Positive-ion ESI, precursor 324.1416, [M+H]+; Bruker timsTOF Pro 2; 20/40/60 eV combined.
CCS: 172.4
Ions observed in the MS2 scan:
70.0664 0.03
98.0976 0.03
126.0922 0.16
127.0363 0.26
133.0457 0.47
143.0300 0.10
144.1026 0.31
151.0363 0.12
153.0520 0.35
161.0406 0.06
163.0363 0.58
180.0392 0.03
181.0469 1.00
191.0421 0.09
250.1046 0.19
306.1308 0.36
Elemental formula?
C17H19F2NO3
Proposed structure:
CC(CN(C(=O)C1CC1c1cccc(F)c1F)C1CC1)C(=O)O
